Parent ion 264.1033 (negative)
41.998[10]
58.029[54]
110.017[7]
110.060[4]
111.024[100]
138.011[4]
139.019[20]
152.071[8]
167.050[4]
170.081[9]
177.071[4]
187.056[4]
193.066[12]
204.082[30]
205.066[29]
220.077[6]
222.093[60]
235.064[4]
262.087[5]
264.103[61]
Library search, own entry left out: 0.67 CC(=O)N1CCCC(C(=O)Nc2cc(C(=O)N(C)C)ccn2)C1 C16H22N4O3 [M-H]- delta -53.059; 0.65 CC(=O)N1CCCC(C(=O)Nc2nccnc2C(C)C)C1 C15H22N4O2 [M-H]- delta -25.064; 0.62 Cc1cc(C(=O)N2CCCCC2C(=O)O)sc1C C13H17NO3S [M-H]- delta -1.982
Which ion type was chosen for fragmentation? [M-H]-
What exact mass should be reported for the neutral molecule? 265.1114
Candidate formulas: C12H18F3NS (-2.4 ppm), C14H16FNO3 (-3.2 ppm), C9H19N3O4S (+3.6 ppm); 11 CHNOPSFCl formulas within 5 ppm
Elemental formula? C14H16FNO3
Top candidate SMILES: c1(O)ccc(F)cc1C(=O)C1CCN(C(C)=O)CC1
Instrument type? Orbitrap ID-X
Collision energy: 45% (normalized)
